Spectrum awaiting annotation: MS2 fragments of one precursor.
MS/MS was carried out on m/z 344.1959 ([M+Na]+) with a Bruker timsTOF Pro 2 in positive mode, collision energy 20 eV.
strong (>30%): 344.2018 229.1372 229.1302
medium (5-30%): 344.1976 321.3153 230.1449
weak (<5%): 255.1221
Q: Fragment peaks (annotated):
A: 229.1302 C12H18N2NaO+
Q: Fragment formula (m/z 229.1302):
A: C12H18N2NaO+
Q: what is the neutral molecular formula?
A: C17H27N3O3
Q: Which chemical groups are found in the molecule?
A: alcohol; urea; pyridine
Q: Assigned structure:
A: CCC(CO)NC(=O)Nc1ncccc1OCC1CCCCC1
Q: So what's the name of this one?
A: 1-[3-(cyclohexylmethoxy)pyridin-2-yl]-3-(1-hydroxybutan-2-yl)urea
